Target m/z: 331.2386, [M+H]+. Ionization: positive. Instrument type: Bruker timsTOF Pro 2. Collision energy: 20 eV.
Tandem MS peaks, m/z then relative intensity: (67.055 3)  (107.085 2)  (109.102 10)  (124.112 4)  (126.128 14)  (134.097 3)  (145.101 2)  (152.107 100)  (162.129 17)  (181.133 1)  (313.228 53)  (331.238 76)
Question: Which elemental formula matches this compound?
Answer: C20H30N2O2
Question: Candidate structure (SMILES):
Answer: CC(O)CC(CNC(=O)N1CCCC1C1CCC1)c1ccccc1
